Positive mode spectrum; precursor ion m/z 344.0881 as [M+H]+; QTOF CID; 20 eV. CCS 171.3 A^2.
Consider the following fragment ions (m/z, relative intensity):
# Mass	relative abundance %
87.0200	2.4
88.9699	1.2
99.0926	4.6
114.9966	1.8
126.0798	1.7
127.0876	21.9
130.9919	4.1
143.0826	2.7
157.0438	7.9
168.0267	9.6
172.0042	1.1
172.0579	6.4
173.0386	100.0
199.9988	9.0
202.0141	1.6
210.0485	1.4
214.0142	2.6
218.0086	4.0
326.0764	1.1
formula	C14H15F2N3O3S
smiles	CC(C)c1noc(CS(=O)CC(=O)Nc2ccc(F)c(F)c2)n1
